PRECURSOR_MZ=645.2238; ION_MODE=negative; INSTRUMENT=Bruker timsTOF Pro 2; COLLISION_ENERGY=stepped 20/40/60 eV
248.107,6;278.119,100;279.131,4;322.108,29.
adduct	[2M-H]-
formula	C19H17NO4
precursor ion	C38H33N2O8-
groups	carboxylic acid, amide, benzene ring
smiles	O=C(O)C1CN(C(=O)c2ccc3c(c2)CCOC3)c2ccccc21
